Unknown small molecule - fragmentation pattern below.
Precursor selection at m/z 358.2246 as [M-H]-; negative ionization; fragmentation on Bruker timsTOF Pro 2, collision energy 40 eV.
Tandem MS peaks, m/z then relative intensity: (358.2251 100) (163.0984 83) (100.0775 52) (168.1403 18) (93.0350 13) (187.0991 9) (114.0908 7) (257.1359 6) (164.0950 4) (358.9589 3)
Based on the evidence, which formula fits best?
C19H29N5O2
Give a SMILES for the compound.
CC(C)(C)C(=O)N1CCC(C(=O)Nc2cncnc2N2CCCC2)CC1
